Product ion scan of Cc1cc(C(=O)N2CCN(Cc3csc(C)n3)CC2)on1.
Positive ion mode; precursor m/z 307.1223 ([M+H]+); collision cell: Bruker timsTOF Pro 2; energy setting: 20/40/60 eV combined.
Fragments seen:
# low abundance (up to 5%)
114.038 [C5H8NS+],194.093 [C9H12N3O2+],221.038
# less abundant (5 to 30%)
114.018
# abundant (over 30%)
70.995,112.022 [C5H6NS+],307.123 [C14H19N4O2S+]
Ion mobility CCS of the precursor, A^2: 175.6
